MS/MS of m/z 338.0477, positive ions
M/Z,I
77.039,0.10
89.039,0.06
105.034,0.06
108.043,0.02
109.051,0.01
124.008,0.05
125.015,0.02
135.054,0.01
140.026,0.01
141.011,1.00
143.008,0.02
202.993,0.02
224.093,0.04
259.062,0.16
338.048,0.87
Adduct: [M+H]+
Formula: C13H12ClN5O2S
Fragments: 124.008 C7H5Cl+, 89.039 C7H5+, 77.039 C6H5+
Smiles: CS(=O)(=O)c1ccc(CNc2ncnc3nc[nH]c23)cc1Cl
Instrument: Bruker timsTOF Pro 2
Collision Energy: 20/40/60 eV combined
Ccs: 178.1
